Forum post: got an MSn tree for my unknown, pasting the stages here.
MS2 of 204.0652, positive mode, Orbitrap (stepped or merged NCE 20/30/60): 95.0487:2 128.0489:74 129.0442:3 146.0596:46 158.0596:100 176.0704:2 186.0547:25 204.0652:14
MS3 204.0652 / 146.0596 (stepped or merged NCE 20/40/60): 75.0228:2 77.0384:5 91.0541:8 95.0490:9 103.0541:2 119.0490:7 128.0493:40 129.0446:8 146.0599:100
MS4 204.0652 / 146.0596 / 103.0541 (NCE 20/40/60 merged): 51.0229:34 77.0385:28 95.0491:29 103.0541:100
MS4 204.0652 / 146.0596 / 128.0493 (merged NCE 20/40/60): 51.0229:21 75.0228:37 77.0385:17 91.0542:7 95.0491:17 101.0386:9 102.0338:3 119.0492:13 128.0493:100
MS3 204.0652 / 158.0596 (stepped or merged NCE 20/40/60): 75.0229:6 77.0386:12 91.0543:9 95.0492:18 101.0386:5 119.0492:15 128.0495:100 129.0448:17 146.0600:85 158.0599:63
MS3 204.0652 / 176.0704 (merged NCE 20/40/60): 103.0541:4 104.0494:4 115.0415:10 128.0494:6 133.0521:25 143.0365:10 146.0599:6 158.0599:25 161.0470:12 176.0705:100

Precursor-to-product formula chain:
C11H10NO3+, minus C2H2O2 gives C9H8NO+, minus CHNO gives C8H7+
C11H10NO3+, minus C2H2O2 gives C9H8NO+, minus H2O gives C9H6N+
C11H10NO3+, minus CH2O2 gives C10H8NO+
C11H10NO3+, minus CO gives C10H10NO2+
Which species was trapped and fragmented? [M+H]+. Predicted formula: C11H9NO3. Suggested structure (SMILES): O=C(O)Cn1ccc2ccccc2c1=O. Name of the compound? 2-(1-OXOISOQUINOLIN-2(1H)-YL)ACETIC ACID.
